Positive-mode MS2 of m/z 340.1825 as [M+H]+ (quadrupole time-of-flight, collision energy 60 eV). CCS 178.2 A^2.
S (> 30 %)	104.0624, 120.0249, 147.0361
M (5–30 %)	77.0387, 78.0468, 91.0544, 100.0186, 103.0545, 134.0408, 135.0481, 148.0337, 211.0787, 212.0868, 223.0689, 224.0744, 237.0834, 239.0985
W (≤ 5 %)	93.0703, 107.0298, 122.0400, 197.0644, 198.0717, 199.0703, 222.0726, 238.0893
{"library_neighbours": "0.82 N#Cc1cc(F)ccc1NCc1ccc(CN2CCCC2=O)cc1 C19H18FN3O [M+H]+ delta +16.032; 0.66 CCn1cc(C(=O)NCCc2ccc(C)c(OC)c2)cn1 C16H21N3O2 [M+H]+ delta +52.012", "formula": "C20H22FN3O", "fragments": "224.0744 C14H9FN2+, 212.0868 C14H11FN+, 147.0361 C8H4FN2+, 120.0249 C7H3FN+, 103.0545 C8H7+", "diagnostic_ions": "91.0544 = benzyl/tropylium, 77.0387 = phenyl", "smiles": "N#Cc1cc(F)ccc1NCc1ccc(CN2CCC(O)CC2)cc1"}
